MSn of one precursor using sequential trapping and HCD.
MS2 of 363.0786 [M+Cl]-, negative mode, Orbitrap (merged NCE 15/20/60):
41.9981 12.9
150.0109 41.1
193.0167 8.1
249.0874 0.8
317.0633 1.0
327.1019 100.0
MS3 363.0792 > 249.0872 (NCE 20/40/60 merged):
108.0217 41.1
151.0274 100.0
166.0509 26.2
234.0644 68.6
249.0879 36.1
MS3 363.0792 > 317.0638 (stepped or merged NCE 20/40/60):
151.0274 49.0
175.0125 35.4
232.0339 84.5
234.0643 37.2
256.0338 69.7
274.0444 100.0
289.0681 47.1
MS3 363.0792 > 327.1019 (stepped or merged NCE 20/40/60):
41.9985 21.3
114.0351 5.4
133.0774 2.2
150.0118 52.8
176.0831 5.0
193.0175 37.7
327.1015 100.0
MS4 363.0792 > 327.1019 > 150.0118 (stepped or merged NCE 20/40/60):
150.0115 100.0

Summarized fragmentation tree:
C17H17Cl2N4O- -(H2N2O)-> C17H15Cl2N2-
C17H17Cl2N4O- -(ClH)-> C17H16ClN4O- -(C9H11N3O)-> C8H5ClN-
Determine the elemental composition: C17H17ClN4O
Suggested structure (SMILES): O=C(c1cc2cc(Cl)ccc2[nH]1)N1CCCCC1c1ncc[nH]1
